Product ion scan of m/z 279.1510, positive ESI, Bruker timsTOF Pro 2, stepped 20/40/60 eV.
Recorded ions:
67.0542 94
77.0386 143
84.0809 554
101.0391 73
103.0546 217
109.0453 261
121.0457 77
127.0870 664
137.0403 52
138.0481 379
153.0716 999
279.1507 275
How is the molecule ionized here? [M+H-CH3OH]+. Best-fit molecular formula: C16H23FN2O3. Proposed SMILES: COc1cc(C(C)NC(=O)NCC2(OC)CCC2)ccc1F.
